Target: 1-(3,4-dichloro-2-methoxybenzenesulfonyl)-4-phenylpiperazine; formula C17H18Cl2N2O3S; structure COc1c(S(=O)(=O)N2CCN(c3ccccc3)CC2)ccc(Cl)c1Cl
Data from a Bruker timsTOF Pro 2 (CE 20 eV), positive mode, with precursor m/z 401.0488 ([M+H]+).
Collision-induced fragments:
401.0495:694[C17H19Cl2N2O3S+] 162.1160:999[C10H14N2+] 161.1077:62[C10H13N2+] 120.0813:145[C8H10N+]
